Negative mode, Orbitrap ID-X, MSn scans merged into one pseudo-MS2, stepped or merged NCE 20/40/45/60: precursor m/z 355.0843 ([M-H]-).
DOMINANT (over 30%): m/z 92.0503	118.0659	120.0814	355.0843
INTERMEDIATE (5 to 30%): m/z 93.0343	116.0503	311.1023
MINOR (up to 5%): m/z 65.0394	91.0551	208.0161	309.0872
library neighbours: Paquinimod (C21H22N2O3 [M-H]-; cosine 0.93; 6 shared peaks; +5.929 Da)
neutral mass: 356.0928
formula: C19H17ClN2O3
groups: amide; benzene ring; pyridine; aryl chloride
smiles: CCN(C(=O)c1c(O)c2c(Cl)cccc2n(C)c1=O)c1ccccc1
name: Laquinimod
